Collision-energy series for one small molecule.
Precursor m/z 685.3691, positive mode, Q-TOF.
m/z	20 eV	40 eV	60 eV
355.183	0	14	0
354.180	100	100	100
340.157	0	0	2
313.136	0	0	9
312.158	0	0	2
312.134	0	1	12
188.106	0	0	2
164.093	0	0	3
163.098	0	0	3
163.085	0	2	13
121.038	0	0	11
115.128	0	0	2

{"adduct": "[2M+Na]+", "fragments": "163.085 C7H12N2NaO+; 121.038 C4H6N2NaO+", "formula": "C18H25N3O3", "smiles": "o1nc(C(C)C)cc1CNC(=O)NC(C)c1cc(C)ccc1OC"}
